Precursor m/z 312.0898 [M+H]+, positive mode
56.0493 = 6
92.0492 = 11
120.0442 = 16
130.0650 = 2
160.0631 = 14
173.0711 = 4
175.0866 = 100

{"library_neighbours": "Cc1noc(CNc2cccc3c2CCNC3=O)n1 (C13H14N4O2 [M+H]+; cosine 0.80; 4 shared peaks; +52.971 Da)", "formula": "C17H14ClN3O", "precursor_ion": "C17H15ClN3O+", "fragments": "175.0866 C10H11N2O+; 173.0711 C10H9N2O+", "smiles": "CCc1nc2ccccc2c(=O)n1N=Cc1ccc(Cl)cc1", "name": "3-[(4-chlorobenzylidene)amino]-2-ethyl-4(3H)-quinazolinone", "instrument": "Orbitrap ID-X", "collision_energy": "NCE 60%"}
